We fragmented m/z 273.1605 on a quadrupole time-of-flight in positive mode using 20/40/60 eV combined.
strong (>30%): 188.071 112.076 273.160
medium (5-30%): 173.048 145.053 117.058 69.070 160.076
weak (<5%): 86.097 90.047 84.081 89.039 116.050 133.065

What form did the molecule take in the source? [M+H]+. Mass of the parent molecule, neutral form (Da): 272.1525. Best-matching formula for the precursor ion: C16H21N2O2+. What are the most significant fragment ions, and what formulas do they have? 188.071 C11H10NO2+; 173.048 C10H7NO2+; 145.053 C9H7NO+; 117.058 C8H7N+; 112.076 C6H10NO+. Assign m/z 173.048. C10H7NO2+. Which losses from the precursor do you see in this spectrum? C5H11N (piperidine) to 188.071. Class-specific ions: 84.081 = tetrahydropyridinium (piperidine type). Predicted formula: C16H20N2O2. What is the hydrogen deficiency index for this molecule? 8. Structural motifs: amide, methoxy, benzene ring, indole, piperidine. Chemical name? 5-methoxy-2-methyl-3-(piperidine-1-carbonyl)-1H-indole. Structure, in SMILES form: COc1ccc2[nH]c(C)c(C(=O)N3CCCCC3)c2c1.
